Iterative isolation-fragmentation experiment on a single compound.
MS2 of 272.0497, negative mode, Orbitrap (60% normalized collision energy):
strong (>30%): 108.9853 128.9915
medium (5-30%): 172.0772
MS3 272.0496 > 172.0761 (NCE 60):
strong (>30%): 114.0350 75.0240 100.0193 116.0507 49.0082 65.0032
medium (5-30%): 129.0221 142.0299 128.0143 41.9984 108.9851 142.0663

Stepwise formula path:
C12H12ClFNO3- -(CH2ClFO2)-> C11H10NO-
Question: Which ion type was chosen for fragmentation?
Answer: [M-H]-
Question: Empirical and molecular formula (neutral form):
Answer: C12H13ClFNO3
Question: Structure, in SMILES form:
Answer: OC(=O)C(CC)N(C)C(=O)c1ccc(Cl)c(F)c1
